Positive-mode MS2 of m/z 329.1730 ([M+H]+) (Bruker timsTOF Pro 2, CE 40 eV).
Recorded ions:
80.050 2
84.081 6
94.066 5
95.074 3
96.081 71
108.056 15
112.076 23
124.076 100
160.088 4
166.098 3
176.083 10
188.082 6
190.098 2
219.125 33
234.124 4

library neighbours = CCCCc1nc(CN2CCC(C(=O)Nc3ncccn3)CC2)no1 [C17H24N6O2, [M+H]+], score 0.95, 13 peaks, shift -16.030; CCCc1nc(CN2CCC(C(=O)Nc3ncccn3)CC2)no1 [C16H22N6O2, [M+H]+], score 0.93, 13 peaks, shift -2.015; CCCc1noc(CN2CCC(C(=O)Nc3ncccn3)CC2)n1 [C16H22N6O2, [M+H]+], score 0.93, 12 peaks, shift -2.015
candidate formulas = C18H23F3O2 (+2.2 ppm), C16H20N6O2 (+2.9 ppm), C13H24ClF3N4 (+4.8 ppm), C14H30FO3PS (+6.1 ppm), C15H27F3O2S (-8.1 ppm); 44 CHNOPSFCl formulas within 10 ppm
formula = C16H20N6O2
fragments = 219.125 C11H15N4O+, 124.076 C7H10NO+, 112.076 C6H10NO+, 108.056 C5H6N3+, 96.081 C6H10N+
diagnostic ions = 84.081 = tetrahydropyridinium (piperidine type)
groups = amide; tertiary amine; piperidine; pyrimidine
smiles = O=C(Nc1ncccn1)C1CCN(Cc2noc(C3CC3)n2)CC1
